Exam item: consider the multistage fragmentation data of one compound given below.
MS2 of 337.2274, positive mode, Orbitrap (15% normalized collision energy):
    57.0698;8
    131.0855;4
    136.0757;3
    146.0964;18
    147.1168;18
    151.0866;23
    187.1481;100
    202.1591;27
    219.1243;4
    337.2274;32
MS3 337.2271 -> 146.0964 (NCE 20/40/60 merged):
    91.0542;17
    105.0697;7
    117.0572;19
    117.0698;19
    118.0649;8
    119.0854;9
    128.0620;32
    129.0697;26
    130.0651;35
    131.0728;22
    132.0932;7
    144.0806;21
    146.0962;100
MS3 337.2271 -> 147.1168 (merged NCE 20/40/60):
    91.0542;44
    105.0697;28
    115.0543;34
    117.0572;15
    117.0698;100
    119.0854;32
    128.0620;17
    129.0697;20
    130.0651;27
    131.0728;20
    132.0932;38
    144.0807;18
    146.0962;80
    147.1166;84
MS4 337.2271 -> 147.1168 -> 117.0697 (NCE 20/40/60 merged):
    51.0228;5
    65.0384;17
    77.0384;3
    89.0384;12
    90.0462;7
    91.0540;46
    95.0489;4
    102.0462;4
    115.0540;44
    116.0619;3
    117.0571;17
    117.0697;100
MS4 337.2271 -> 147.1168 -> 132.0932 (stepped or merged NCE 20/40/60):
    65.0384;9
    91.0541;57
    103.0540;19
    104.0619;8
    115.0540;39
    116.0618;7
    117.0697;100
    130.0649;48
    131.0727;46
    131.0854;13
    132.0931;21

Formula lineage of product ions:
C22H29N2O+ -(C12H17NO)-> C10H12N+
C22H29N2O+ -(C11H14N2O)-> C11H15+ -(C2H6)-> C9H9+
C22H29N2O+ -(C11H14N2O)-> C11H15+ -(CH3)-> C10H12+
Note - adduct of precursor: [M+H]+. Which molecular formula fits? C22H28N2O. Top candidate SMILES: CC(C=NNC(=O)Cc1ccccc1)Cc1ccc(C(C)(C)C)cc1.
